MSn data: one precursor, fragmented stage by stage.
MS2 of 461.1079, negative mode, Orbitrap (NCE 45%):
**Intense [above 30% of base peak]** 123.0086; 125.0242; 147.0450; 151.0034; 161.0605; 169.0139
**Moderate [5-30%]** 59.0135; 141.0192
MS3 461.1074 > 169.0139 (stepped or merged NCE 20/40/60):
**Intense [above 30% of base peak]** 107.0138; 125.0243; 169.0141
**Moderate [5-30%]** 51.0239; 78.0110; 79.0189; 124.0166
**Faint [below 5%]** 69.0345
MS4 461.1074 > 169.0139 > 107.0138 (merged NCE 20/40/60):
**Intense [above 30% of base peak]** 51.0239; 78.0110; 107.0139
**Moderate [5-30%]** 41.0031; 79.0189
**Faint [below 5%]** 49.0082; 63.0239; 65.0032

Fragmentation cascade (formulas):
C22H21O11- -(C15H16O6)-> C7H5O5- -(CH2O3)-> C6H3O2-
Which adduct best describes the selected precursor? [M-H]-. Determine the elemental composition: C22H22O11. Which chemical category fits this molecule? Phenylpropanoids and polyketides > Tannins. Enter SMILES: O(CC1OC(OC(=O)c2cc(O)c(O)c(O)c2)C(O)C(O)C1O)C(=O)C=Cc1ccccc1. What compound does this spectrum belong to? 1-O-Galloyl-6-O-cinnamoylglucose.
